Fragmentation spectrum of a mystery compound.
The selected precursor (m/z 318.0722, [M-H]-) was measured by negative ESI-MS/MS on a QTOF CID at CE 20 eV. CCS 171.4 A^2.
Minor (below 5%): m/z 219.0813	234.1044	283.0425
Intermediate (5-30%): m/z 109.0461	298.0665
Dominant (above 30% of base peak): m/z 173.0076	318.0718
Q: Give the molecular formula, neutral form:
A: C15H14FN3O2S
Q: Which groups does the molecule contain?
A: aniline nitrogen; nitrile; sulfonamide; benzene ring; aryl fluoride
Q: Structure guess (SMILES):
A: CNc1ccc(C#N)cc1NS(=O)(=O)c1ccc(C)cc1F
